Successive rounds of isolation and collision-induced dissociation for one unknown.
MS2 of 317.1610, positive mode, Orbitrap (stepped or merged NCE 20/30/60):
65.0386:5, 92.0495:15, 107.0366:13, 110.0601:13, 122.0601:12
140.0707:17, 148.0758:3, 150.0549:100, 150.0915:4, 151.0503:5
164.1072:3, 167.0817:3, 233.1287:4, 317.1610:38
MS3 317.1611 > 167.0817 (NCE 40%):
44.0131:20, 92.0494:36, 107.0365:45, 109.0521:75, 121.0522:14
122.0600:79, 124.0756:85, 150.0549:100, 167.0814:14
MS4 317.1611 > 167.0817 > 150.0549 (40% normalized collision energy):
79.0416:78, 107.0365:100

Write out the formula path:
C16H21N4O3+ -(C8H10N2O)-> C8H11N2O2+ -(H3N)-> C8H8NO2+
{"adduct": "[M+H]+", "formula": "C16H20N4O3", "smiles": "COc1cncc(C(=O)NC2CCCC2Oc2cn[nH]c2)c1C"}
